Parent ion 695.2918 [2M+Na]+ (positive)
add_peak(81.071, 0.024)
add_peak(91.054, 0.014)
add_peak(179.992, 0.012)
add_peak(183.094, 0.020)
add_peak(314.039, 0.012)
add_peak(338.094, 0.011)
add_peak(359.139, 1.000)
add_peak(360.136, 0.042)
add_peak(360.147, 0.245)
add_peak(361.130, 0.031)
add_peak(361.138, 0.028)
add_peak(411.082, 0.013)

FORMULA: C17H24N2O3S
SMILES: CC(C)NS(=O)(=O)c1cccc(CNC(=O)CC2C=CCC2)c1
INSTRUMENT: Bruker timsTOF Pro 2
COLLISION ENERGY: 60 eV
CCS: 254.3
